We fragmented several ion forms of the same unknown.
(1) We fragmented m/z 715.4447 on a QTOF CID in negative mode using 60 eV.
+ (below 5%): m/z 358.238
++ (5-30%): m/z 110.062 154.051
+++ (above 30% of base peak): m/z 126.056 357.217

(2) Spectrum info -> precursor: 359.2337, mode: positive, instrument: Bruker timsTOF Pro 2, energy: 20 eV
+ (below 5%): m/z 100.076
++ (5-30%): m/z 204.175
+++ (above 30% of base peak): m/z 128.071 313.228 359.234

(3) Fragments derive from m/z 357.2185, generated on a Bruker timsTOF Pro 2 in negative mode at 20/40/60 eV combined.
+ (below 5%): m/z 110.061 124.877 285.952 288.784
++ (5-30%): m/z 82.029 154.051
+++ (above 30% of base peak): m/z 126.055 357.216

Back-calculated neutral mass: 358.2260 from 715.4447 as [2M-H]-, 358.2264 from 359.2337 as [M+H]+, 358.2258 from 357.2185 as [M-H]-.
What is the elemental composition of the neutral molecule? C21H30N2O3. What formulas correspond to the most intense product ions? from the [M-H]- precursor, 154.051 C7H8NO3-, 126.055 C6H8NO2-, 110.061 C6H8NO-, 82.029 C4H4NO-. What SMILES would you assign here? Cc1ccc(CCC2CCN(C(=O)CN3CCCC3C(=O)O)CC2)cc1. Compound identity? 1-(2-{4-[2-(4-methylphenyl)ethyl]piperidin-1-yl}-2-oxoethyl)pyrrolidine-2-carboxylic acid.
